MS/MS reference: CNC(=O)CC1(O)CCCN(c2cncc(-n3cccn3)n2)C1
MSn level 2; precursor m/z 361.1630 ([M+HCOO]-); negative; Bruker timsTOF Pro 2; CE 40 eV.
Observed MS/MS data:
Mz = [96.0445, 145.0514, 160.0635, 199.0503, 215.0943, 242.1050];
ab = [4, 7, 6, 2, 14, 100];
CCS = 196.8
